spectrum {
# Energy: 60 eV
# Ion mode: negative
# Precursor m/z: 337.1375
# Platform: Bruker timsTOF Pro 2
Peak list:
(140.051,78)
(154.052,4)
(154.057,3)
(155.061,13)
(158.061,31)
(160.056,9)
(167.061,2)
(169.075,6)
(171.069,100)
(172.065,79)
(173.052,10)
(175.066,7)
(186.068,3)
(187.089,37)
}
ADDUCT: [M-H]-
NEUTRAL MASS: 338.1442
CANDIDATE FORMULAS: C17H20F2N2O3 (+1.7 ppm), C10H17F3N8O2 (+6.3 ppm), C13H16F2N8O (+9.6 ppm); 50 CHNOPSFCl formulas within 10 ppm
FORMULA: C17H20F2N2O3
SMILES: Cc1cc(NCC2(O)CCOCC2)c2cc(OC(F)F)ccc2n1
